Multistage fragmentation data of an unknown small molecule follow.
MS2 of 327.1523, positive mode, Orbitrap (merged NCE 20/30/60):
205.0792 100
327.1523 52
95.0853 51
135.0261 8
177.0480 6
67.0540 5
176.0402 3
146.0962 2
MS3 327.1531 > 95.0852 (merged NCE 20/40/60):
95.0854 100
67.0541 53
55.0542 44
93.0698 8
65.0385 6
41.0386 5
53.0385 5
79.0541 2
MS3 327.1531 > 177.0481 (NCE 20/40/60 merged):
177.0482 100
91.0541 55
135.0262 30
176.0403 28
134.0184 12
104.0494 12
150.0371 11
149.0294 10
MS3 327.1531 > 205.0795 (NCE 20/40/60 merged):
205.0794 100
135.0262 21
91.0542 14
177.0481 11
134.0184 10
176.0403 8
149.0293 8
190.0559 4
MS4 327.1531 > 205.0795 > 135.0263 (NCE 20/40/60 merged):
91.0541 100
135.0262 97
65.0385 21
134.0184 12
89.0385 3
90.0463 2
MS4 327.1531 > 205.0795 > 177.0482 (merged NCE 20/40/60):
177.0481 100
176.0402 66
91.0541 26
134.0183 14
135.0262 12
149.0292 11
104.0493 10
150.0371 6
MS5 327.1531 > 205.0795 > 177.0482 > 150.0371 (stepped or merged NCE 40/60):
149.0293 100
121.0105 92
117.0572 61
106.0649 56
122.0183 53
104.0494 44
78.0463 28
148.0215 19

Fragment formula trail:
C19H23N2OS+ -(C12H12N2OS)-> C7H11+
C19H23N2OS+ -(C10H14O)-> C9H9N2S+
C19H23N2OS+ -(C8H10O)-> C11H13N2S+ -(C2H4)-> C9H9N2S+ -(CHN)-> C8H8NS+
1. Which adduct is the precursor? [M+H]+
2. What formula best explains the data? C19H22N2OS
3. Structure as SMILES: CCc1ccc(-c2csc(NC(=O)C3CC4CCC3C4)n2)cc1
